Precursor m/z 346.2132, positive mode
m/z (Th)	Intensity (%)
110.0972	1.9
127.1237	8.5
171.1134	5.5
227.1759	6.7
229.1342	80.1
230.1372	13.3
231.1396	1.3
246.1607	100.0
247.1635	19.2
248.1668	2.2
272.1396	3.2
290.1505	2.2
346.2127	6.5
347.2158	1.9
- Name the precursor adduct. [M+H]+
- Elemental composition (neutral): C19H27N3O3
- Precursor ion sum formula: C19H28N3O3+
- What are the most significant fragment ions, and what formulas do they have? 246.1607 C14H20N3O+; 229.1342 C14H17N2O+; 227.1759 C12H23N2O2+; 171.1134 C8H15N2O2+; 127.1237 C7H15N2+
- In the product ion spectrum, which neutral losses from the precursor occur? C5H8O2 (a Boc group, as isobutene + CO2) to 246.1607
- Rings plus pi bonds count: 8
- Which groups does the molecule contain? tertiary amine, carbamate, benzene ring, piperidine
- Top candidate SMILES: C(c1nc2ccccc2o1)N1CCC(CNC(=O)OC(C)(C)C)CC1
- MS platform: Bruker timsTOF Pro 2
- Energy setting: 20 eV
- CCS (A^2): 184.6
